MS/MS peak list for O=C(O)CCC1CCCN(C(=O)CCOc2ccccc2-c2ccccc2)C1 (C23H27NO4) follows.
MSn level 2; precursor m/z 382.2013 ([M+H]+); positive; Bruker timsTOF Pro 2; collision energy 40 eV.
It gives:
95.086 | 18,
96.081 | 45,
123.081 | 14,
138.092 | 36,
140.107 | 81,
158.118 | 32,
166.086 | 17,
212.129 | 100
